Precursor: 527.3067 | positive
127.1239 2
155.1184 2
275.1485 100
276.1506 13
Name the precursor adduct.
[2M+Na]+
Which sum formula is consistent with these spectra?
C12H20N4O2
Proposed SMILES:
CCc1nc(C(=O)N2CCCC(N(C)C)C2)no1
Instrument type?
Bruker timsTOF Pro 2
CE:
20/40/60 eV combined
Collision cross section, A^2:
232.5
